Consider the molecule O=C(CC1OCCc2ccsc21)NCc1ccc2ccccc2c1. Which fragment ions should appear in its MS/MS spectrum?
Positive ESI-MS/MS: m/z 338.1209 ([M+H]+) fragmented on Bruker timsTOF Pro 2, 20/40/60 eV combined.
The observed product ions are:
m/z:77.039, i:0.03 / m/z:97.011, i:0.04 / m/z:111.027, i:0.19 / m/z:115.055, i:0.12 / m/z:137.043, i:0.06 / m/z:139.022, i:0.26 / m/z:141.071, i:1.00 / m/z:155.053, i:0.05 / m/z:156.081, i:0.02 / m/z:167.086, i:0.04 / m/z:279.084, i:0.03 / m/z:338.122, i:0.03
